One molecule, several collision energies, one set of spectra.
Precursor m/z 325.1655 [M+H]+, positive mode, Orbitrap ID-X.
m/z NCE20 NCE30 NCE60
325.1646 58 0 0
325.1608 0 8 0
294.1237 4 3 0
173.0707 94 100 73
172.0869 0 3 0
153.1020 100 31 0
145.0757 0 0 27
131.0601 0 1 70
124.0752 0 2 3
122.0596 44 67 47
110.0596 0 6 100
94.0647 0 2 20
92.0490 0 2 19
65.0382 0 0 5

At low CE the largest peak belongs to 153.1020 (C8H13N2O+); by high CE, 110.0596 (C6H8NO+) is largest.
1. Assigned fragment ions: 173.0707 C10H9N2O+; 153.1020 C8H13N2O+; 145.0757 C9H9N2+; 131.0601 C8H7N2+; 122.0596 C7H8NO+; 110.0596 C6H8NO+; 94.0647 C6H8N+; 92.0490 C6H6N+
2. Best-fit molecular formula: C18H20N4O2
3. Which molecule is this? 3-(1H-1,3-BENZODIAZOL-2-YL)-N-[(2-METHOXYPYRIDIN-3-YL)METHYL]-N-METHYLPROPANAMIDE
4. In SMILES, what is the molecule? COc1ncccc1CN(C)C(=O)CCc1nc2ccccc2[nH]1
